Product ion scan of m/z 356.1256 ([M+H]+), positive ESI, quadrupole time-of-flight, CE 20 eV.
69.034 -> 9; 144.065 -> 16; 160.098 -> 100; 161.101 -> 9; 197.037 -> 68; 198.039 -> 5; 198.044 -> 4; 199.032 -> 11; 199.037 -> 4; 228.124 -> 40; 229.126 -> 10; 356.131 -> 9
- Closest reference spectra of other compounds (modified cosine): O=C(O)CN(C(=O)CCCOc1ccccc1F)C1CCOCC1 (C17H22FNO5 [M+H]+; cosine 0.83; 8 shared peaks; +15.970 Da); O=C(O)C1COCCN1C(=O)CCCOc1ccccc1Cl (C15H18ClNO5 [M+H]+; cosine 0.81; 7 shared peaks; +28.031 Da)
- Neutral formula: C17H22ClNO5
- Calculated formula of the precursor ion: C17H23ClNO5+
- Groups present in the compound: carboxylic acid, amide, benzene ring, aryl chloride
- Annotation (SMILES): O=C(O)CN(C(=O)CCCOc1ccccc1Cl)C1CCOCC1
